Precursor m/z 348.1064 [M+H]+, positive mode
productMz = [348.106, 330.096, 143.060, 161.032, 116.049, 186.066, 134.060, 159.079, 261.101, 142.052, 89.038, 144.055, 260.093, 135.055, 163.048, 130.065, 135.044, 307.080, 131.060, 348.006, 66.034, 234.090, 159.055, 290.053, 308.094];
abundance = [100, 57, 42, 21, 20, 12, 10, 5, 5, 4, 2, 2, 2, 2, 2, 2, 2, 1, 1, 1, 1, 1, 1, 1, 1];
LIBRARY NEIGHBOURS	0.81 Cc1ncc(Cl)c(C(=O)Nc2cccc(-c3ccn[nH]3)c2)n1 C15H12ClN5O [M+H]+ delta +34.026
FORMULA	C16H12F3N5O
FRAGMENTS	330.096 C16H11F3N5+; 186.066 C10H8N3O+; 161.032 C6H4F3N2+; 159.079 C9H9N3+; 143.060 C9H7N2+
SMILES	Cc1nc(C(=O)Nc2cccc(-c3ccn[nH]3)c2)cc(C(F)(F)F)n1
INSTRUMENT	Orbitrap ID-X
COLLISION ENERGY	NCE 20/45/60 merged
